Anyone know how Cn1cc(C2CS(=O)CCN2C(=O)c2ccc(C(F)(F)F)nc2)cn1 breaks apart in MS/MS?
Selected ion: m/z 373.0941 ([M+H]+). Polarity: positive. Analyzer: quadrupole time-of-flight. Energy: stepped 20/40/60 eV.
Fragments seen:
+++ (>30%) at m/z 373.0946, 203.0423, 174.0167, 146.0213, 109.0747.
++ (5-30%) at m/z 297.0976, 174.0216, 138.0263.
CCS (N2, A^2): 192.8
